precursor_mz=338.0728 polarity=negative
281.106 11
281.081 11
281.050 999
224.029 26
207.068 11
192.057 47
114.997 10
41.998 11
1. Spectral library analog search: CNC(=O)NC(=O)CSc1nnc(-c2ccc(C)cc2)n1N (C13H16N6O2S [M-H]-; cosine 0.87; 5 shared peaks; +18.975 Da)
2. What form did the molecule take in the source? [M-H]-
3. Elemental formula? C13H14FN5O3S
4. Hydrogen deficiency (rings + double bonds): 9
5. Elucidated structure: CNC(=O)NC(=O)CSc1nnc(CNc2ccc(F)cc2)o1
6. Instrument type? Orbitrap ID-X
7. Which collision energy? 15% (normalized)
